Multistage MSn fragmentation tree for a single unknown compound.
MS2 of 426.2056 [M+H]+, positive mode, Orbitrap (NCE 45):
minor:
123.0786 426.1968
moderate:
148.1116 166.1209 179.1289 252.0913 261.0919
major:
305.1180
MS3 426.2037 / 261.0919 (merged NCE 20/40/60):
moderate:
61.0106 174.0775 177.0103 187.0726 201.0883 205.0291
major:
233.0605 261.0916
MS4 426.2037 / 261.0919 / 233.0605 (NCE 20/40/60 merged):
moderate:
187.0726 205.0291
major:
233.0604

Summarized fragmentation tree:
C21H28N7OS+, minus C10H15NO gives C11H13N6S+, minus C2H4 gives C9H9N6S+
Q: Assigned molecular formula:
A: C21H27N7OS
Q: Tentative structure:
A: CCN(CCNC(=O)c1nc(N2CCSCC2)c2cnn(C)c2n1)c1ccccc1
Q: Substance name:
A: N-{2-[ETHYL(PHENYL)AMINO]ETHYL}-1-METHYL-4-(THIOMORPHOLIN-4-YL)-1H-PYRAZOLO[3,4-D]PYRIMIDINE-6-CARBOXAMIDE
